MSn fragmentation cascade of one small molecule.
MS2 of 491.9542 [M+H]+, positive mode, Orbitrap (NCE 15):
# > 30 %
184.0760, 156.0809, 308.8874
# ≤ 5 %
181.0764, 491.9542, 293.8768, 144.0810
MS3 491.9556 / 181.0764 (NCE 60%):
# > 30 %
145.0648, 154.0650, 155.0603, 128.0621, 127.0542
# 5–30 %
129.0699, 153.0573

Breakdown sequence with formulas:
C19H16Br2N3O3+, minus C7H7Br2NO3 gives C12H9N2+
Q: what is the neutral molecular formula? C19H15Br2N3O3
What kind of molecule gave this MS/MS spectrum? Benzenoids / Naphthalenes
Which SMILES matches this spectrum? O=C(CNc1ccc2ccccc2c1)NN=Cc1cc(Br)c(O)c(Br)c1O
